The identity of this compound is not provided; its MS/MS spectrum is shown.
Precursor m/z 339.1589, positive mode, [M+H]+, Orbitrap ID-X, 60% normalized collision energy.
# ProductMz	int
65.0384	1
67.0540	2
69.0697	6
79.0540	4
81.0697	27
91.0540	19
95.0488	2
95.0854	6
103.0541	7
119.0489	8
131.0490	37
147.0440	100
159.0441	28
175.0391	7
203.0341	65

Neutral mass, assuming [M+H]+: 339.1589 - 1.0073 = 338.1516 Da.
Tolerance 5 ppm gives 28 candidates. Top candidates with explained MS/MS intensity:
C21H22O4 -0.5 ppm, 100%
C16H23ClN4O2 +2.0 ppm, 80%
C14H22N6O2S -2.6 ppm, 100%
C18H23FO5 -3.9 ppm, 80%
Tied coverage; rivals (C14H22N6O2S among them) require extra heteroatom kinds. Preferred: C21H22O4, -0.5 ppm, RDBE 11.
Breaking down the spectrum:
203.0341 C11H7O4+, loss of C10H16
175.0391 C10H7O3+, loss of C11H16O
159.0441 C10H7O2+, loss of C11H16O2
81.0697 C6H9+, loss of C15H14O4
69.0697 C5H9+, loss of C16H14O4; prenyl cation
What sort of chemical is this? Lipids and lipid-like molecules > Prenol lipids > Terpene lactones
Everything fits Bergamottin, C21H22O4, SMILES CC(C)=CCCC(C)=CCOc1c2ccoc2cc2oc(=O)ccc12.
